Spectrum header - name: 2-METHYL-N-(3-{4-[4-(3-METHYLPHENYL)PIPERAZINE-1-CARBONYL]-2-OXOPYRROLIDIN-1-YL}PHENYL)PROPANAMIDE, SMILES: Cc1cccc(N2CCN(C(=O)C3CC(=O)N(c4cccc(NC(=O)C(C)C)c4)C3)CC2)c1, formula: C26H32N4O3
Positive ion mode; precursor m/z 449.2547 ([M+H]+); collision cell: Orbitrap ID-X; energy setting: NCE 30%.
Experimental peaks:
strong (>30%): 191.118 [C11H15N2O+] 259.144 [C15H19N2O2+]
medium (5-30%): 91.054 [C7H7+] 379.212 [C22H27N4O2+]
weak (<5%): 126.055 [C6H8NO2+] 232.109 [C12H14N3O2+] 233.116 357.171 [C22H21N4O+] 431.243 [C26H31N4O2+]
